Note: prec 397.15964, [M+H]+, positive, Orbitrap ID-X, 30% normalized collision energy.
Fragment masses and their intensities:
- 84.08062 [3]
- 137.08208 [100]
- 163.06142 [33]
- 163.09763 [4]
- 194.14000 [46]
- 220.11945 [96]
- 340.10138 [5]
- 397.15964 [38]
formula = C17H19F3N6O2
fragments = 220.11945 C10H14N5O+, 194.14000 C9H16N5+, 137.08208 C6H9N4+
rdbe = 10
smiles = CN1CCN(c2cc(NC(=O)Nc3ccc(OC(F)(F)F)cc3)ncn2)CC1
